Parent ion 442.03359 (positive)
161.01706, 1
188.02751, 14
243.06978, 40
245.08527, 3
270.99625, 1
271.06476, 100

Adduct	[M+H]+
Formula	C19H16BrN5OS
Fragments	271.06476 C13H11N4OS+, 245.08527 C12H13N4S+, 243.06978 C12H11N4S+
Smiles	CCc1nnc2c(SCC(=O)Nc3ccccc3Br)nc3ccccc3n12
Instrument	Orbitrap ID-X
Collision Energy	NCE 30
